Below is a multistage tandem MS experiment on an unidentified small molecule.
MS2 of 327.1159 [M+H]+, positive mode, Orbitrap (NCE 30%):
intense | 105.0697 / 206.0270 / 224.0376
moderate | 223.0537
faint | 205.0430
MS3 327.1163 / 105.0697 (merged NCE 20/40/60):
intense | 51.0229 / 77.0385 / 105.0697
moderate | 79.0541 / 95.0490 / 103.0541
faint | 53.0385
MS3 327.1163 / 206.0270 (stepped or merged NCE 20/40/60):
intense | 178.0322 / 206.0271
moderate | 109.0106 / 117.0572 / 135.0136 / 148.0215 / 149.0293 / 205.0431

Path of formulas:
C18H19N2O2S+, minus C10H10N2O2S gives C8H9+
C18H19N2O2S+, minus C8H11N gives C10H8NO2S+
Formula	C18H18N2O2S
Name	2,5-DIMETHYL-4-OXO-N-(1-PHENYLETHYL)-4H,5H-THIENO[3,2-C]PYRIDINE-3-CARBOXAMIDE
Smiles	Cc1sc2ccn(C)c(=O)c2c1C(=O)NC(C)c1ccccc1
